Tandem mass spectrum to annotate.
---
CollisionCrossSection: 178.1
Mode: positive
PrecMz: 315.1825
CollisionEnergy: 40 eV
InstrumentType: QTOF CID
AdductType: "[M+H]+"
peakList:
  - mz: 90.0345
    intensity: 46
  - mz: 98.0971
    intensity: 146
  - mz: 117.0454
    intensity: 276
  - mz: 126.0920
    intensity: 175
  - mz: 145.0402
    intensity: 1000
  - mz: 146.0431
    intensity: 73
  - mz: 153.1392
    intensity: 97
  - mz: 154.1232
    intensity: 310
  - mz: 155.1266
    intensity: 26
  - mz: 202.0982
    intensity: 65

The [M+H]+ assignment implies a neutral mass of 315.1825 - 1.0073 = 314.1752 Da.
28 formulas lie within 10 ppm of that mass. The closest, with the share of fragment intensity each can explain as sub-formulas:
C17H22N4O2 +3.0 ppm, 96%
C12H23ClN8 +5.7 ppm, 83%
C12H20F2N8 -8.5 ppm, 93%
Tie-break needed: C17H22N4O2 = C12H20F2N8 on fragment coverage. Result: C17H22N4O2 (+3.0 ppm, RDBE 9).
Annotated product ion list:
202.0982 C11H12N3O+, loss of C6H11NO
154.1232 C9H16NO+, loss of C8H7N3O
153.1392 C9H17N2+, loss of C8H6N2O2
145.0402 C8H5N2O+, loss of C9H18N2O
126.0920 C7H12NO+, loss of C10H11N3O
117.0454 C7H5N2+, loss of C10H18N2O2
98.0971 C6H12N+, loss of C11H11N3O2
Pieces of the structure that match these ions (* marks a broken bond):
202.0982 *CCCNC(=O)c1cccc2[nH]ncc12
154.1232 *CCCN1CCCCCC1=O
145.0402 *C(=O)c1cccc2[nH]ncc12
126.0920 *CN1CCCCCC1=O
Compound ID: N-[3-(2-oxoazepan-1-yl)propyl]-1H-indazole-4-carboxamide; molecular formula C17H22N4O2; SMILES n1cc2c(C(=O)NCCCN3CCCCCC3=O)cccc2[nH]1
